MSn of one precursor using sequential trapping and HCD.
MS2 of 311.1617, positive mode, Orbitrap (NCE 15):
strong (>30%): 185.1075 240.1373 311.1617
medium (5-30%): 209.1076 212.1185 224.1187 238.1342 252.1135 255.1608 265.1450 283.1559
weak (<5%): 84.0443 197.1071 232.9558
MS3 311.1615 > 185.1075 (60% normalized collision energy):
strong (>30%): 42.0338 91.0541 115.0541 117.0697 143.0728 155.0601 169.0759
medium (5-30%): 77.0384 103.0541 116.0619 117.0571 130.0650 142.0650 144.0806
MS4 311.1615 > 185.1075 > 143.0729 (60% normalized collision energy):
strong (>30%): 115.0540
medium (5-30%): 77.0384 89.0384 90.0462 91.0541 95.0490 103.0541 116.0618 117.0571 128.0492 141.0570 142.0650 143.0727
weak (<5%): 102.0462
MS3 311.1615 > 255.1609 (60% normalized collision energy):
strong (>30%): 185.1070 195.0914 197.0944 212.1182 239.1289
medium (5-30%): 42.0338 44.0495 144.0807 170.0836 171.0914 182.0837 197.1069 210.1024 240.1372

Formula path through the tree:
C16H19N6O+ -(C4H6N4O)-> C12H13N2+ -(C2H4N)-> C10H9N+
C16H19N6O+ -(CN2O)-> C15H19N4+
1. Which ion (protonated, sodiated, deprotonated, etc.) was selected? [M+H]+
2. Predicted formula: C16H18N6O
3. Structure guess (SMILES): Cn1cc(-c2ccc(CCNC(=O)c3cn(C)nn3)cc2)cn1
4. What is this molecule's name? 1-methyl-N-{2-[4-(1-methyl-1H-pyrazol-4-yl)phenyl]ethyl}-1H-1,2,3-triazole-4-carboxamide
